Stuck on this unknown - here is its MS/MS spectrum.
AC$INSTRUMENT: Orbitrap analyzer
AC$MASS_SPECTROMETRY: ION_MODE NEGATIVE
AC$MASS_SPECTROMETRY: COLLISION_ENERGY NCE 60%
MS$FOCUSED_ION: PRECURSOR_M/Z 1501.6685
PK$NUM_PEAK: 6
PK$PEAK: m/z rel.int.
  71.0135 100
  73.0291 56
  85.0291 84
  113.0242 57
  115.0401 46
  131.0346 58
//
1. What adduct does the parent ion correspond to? [M+HCOO]-
2. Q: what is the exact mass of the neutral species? 1456.6722
3. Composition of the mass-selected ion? C68H109O36-
4. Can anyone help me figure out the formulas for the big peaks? 131.0346 C5H7O4-, 85.0291 C4H5O2-, 71.0135 C3H3O2-
5. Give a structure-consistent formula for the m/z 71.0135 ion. C3H3O2-
6. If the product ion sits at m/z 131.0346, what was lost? C63H102O32
7. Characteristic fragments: 113.0242 = hexuronic-acid or hexose ring fragment
8. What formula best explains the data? C67H108O34
9. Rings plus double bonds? 14
10. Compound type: Prenol lipids / Terpene glycosides
11. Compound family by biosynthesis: Terpenoids; Triterpenoids; Oleanane triterpenoids
12. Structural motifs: ester; alcohol; glycoside
13. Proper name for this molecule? Astersaponin A
14. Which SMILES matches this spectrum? C1(O)COC(OC2C(O)COC(OC3C(C)OC(OC4C(OC(=O)C56CCC(C)(C)CC5C5=CCC7C8(C)CC(O)C(OC9OC(COC%10OCC(O)C(O)C%10O)C(O)C(O)C9O)C(C)(C)C8CCC7(C)C5(C)CC6O)OCC(O)C4O)C(O)C3OC3OCC(O)(CO)C3O)C2O)C(O)C1O
15. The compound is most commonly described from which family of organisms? Asteraceae
